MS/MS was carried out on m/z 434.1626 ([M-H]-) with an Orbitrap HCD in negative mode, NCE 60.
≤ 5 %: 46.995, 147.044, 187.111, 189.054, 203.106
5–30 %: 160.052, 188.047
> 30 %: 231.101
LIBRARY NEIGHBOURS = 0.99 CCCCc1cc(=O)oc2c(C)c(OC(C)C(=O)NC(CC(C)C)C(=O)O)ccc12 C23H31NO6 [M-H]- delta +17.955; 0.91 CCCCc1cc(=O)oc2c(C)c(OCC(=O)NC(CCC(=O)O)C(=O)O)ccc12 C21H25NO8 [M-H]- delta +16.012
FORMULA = C22H29NO6S
PRECURSOR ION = C22H28NO6S-
FRAGMENTS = 231.101 C14H15O3-; 189.054 C11H9O3-; 188.047 C11H8O3-; 160.052 C10H8O2-
CLASS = Organic acids and derivatives / Carboxylic acids and derivatives
GROUPS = carboxylic acid, amide, thioether, benzene ring
NAME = EiM07-16990
SMILES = CCCCc1cc(=O)oc2c(C)c(OC(C)C(=O)NC(CCSC)C(=O)O)ccc12
